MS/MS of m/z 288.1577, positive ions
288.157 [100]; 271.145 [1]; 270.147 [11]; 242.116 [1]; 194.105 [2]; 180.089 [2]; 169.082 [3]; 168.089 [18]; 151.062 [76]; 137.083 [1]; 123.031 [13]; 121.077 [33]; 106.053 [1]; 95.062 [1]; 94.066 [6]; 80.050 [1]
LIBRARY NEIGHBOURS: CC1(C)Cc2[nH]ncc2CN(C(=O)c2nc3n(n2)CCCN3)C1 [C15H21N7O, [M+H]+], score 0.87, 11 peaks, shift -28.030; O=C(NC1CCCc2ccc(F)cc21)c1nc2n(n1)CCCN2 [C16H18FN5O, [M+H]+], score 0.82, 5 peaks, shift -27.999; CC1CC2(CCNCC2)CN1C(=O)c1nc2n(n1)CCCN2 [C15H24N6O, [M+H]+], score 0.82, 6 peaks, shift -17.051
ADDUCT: [M+H]+
CANDIDATE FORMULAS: C12H21F4NO2 (-1.5 ppm), C13H17N7O (+3.4 ppm), C14H22FNO4 (-10.0 ppm); 20 CHNOPSFCl formulas within 10 ppm
FORMULA: C13H17N7O
PRECURSOR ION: C13H18N7O+
SMILES: O=C(c1nc2n(n1)CCCN2)N1CCCc2n[nH]cc2C1
INSTRUMENT: Bruker timsTOF Pro 2
COLLISION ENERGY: stepped 20/40/60 eV
CCS: 165.9
